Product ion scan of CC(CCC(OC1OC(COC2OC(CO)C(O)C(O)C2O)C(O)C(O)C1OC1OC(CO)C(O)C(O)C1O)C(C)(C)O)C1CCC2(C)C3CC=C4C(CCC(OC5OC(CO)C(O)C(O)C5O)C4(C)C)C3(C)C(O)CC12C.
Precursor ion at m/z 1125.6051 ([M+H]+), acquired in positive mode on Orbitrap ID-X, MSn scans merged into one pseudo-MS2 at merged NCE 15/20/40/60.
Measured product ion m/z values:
#1 325.1128  100
#2 145.0494  54 [C6H9O4+]
#3 423.3619  49
#4 85.0282  45 [C4H5O2+]
#5 163.0600  41 [C6H11O5+]
#6 441.3724  38
#7 459.3827  18
#8 127.0388  13 [C6H7O3+]
